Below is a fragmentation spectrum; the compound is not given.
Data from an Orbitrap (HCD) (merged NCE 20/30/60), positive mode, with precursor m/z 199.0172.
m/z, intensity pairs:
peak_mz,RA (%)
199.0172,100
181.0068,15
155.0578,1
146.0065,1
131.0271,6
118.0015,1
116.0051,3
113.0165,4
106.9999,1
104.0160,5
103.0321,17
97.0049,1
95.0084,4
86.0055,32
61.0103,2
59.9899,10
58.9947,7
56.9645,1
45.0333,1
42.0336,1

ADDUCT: [M+H]+
PRECURSOR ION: C7H7N2O3S+
FORMULA: C7H6N2O3S
RDBE: 6
SMILES: C1Cn2c(ncc(C(=O)O)c2=O)S1
